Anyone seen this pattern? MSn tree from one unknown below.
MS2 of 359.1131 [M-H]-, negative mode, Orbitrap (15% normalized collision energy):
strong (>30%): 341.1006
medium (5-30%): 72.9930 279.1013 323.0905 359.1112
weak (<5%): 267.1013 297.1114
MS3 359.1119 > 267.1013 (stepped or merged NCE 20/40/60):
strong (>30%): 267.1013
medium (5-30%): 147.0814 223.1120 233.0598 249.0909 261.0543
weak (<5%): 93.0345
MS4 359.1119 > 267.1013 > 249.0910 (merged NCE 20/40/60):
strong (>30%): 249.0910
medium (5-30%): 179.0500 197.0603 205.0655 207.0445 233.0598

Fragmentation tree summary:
C19H19O7- -(C2H4O4)-> C17H15O3- -(H2O)-> C17H13O2-
FORMULA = C19H20O7
SMILES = CC1CC(=O)C2C(O)(C1)CC(O)C13OC21C(=O)c1cccc(O)c1C3O
